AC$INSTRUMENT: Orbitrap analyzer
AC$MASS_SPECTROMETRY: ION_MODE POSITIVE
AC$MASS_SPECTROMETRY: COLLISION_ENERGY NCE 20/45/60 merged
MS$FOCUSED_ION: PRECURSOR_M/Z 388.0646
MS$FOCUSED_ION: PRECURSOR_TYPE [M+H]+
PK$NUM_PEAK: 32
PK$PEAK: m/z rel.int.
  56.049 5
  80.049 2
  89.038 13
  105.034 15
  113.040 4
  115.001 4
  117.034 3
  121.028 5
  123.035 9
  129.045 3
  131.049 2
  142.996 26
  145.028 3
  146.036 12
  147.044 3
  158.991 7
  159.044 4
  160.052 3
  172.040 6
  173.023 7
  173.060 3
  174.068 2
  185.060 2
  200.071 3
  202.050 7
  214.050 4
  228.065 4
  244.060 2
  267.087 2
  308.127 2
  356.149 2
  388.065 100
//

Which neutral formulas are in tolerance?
C19H14FNO5S (-0.9 ppm), C12H14N5O8P (-1.7 ppm), C25H10ClN3 (+2.6 ppm), C11H22Cl2F3N3S2 (-2.9 ppm), C14H18ClN5O2S2 (-4.4 ppm); 92 CHNOPSFCl formulas within 5 ppm
Provide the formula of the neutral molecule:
C19H14FNO5S
Parent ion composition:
C19H15FNO5S+
Which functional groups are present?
amide, sulfone, benzene ring, aryl fluoride
Write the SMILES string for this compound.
O=C(c1cc(=O)c2ccccc2o1)N1CC(S(=O)(=O)c2ccc(F)cc2)C1
